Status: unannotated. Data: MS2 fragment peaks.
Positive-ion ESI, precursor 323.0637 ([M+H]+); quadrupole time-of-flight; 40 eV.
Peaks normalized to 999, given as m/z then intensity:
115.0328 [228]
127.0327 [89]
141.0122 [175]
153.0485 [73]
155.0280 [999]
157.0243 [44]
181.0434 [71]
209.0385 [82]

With [M+H]+ as the ion type, we get M = 323.0637 - 1.0073 = 322.0564.
97 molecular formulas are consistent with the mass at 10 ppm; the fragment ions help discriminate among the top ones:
C15H9F3N2O3 -0.3 ppm, 100%
C11H8F2N8S +1.1 ppm, 100%
C11H15ClN2O7 -1.1 ppm, 100%
C13H14N4O2S2 +1.9 ppm, 100%
C16H13F2O3P -1.9 ppm, 100%
The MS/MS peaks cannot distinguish C13H14N4O2S2 from C15H9F3N2O3. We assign C13H14N4O2S2 (+1.9 ppm error, RDBE 9).
Annotated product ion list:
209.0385 C9H9N2O2S+, loss of C4H6N2S
181.0434 C8H9N2OS+, loss of C5H6N2OS
155.0280 C6H7N2OS+, loss of C7H8N2OS
153.0485 C7H9N2S+, loss of C6H6N2O2S
141.0122 C5H5N2OS+, loss of C8H10N2OS
127.0327 C5H7N2S+, loss of C8H8N2O2S
115.0328 C4H7N2S+, loss of C9H8N2O2S
Formula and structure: C13H14N4O2S2; Cc1cnc(NC(=O)C2CC2C(=O)Nc2ncc(C)s2)s1
